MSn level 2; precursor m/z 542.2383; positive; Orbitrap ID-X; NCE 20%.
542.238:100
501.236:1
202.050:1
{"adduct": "[M+H]+", "neutral_mass": "541.2312", "formula": "C29H35NO9", "name": "7-deacetylpyripyropene A", "smiles": "CC(=O)OCC1(C)C(OC(C)=O)CCC2(C)C1CC(O)C1(C)Oc3cc(-c4cccnc4)oc(=O)c3C(O)C21", "reported_from": "Neosartorya pseudofischeri, Aspergillus fumigatus, Aspergillus fischeri"}
